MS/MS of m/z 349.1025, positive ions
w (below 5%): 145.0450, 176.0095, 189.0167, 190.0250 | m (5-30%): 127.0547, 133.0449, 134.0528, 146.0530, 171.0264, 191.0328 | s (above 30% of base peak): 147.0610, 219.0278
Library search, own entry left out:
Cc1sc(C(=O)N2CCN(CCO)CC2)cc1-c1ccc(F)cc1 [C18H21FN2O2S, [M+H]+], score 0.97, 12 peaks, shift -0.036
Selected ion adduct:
[M+H]+
Neutral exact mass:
348.0944
Composition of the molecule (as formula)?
C17H17FN2O3S
Which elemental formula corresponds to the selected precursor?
C17H18FN2O3S+
Annotate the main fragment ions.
219.0278 C12H8FOS+, 191.0328 C11H8FS+, 171.0264 C11H7S+
RDB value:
10
Annotation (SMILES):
Cc1sc(C(=O)N2CCOC(C(N)=O)C2)cc1-c1ccc(F)cc1
Which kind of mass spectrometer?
Bruker timsTOF Pro 2
CE:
60 eV
Collision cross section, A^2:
182.9
